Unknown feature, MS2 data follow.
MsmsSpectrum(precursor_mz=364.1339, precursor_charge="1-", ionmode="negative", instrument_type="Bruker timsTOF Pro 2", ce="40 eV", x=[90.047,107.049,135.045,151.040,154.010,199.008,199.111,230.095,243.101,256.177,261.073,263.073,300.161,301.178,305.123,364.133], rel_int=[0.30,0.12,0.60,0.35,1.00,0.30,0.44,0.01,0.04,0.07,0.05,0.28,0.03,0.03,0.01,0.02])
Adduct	[M-H]-
Neutral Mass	365.1409
Precursor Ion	C17H22N3O4S-
Fragments	154.010 C5H4N3OS-, 135.045 C8H7O2-, 90.047 C7H6-
Formula	C17H23N3O4S
Rdbe	8
Groups	carboxylic acid; sulfonamide; benzene ring; pyrazole
Smiles	CCc1c(NS(=O)(=O)c2ccc(C(=O)O)c(C)c2)cnn1CC(C)C
